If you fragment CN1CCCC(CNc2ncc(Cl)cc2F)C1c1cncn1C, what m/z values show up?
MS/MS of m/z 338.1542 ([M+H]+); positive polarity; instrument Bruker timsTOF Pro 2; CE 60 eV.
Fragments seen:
m/z:83.0615, h:21, assignment:C4H7N2+ / m/z:94.0663, h:15, assignment:C6H8N+
m/z:109.0782, h:9, assignment:C6H9N2+ / m/z:110.0970, h:100, assignment:C7H12N+
m/z:121.0766, h:10, assignment:C7H9N2+ / m/z:149.1082, h:9, assignment:C9H13N2+
m/z:159.0128, h:20, assignment:C6H5ClFN2+
